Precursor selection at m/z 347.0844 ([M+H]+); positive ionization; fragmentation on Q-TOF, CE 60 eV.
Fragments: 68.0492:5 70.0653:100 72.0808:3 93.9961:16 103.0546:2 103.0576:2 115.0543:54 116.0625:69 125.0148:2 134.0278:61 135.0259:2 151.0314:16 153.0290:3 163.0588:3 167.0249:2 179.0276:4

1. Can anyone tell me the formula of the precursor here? C14H20ClN2O4S+
2. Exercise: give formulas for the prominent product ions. 134.0278 C4H8NO2S+; 116.0625 C9H8+; 70.0653 C4H8N+
3. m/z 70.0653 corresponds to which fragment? C4H8N+
4. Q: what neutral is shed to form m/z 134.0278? C10H12ClNO2
5. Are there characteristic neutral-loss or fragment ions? 125.0148 = chlorobenzyl; 70.0653 = pyrrolinium (proline/pyrrolidine immonium)
6. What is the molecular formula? C14H19ClN2O4S
7. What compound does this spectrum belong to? 2-[(3-chlorophenyl)methyl]-3-[(pyrrolidine-1-sulfonyl)amino]propanoic acid
8. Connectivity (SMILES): O=C(O)C(CNS(=O)(=O)N1CCCC1)Cc1cccc(Cl)c1
